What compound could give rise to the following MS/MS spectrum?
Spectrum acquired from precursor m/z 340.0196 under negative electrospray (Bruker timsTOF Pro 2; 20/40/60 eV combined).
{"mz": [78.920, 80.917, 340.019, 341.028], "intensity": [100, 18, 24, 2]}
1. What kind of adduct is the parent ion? [M-H]-
2. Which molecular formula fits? C14H16BrNO4
3. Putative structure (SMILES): Cc1c(NC(=O)C2CCCCO2)cc(Br)cc1C(=O)O
